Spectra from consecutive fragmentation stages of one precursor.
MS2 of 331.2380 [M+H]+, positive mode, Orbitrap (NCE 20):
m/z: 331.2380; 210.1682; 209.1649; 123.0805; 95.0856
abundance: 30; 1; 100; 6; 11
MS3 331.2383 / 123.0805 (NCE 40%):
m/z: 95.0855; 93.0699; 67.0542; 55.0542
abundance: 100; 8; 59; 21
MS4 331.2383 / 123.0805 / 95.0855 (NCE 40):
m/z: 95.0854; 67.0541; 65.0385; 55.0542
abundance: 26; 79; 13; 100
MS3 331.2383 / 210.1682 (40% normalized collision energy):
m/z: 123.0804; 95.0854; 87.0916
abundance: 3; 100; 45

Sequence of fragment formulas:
C20H31N2O2+, minus C12H20N2O gives C8H11O+, minus CO gives C7H11+
FORMULA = C20H30N2O2
SMILES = O=C(C1CC2CCC1C2)N1CCN(C(=O)C2CC3CCC2C3)CC1
